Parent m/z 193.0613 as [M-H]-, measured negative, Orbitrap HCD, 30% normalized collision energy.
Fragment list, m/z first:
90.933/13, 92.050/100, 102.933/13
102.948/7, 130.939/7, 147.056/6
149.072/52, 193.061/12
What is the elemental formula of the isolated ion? C9H9N2O3-. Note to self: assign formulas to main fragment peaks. 149.072 C8H9N2O-; 147.056 C8H7N2O-; 92.050 C6H6N-. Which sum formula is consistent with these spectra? C9H10N2O3. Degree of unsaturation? 6. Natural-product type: Amino acids and Peptides; Small peptides; Aminoacids. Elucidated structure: Nc1ccc(C(=O)NCC(=O)O)cc1. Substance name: 4-Aminohippuric acid. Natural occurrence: Daphnia magna.
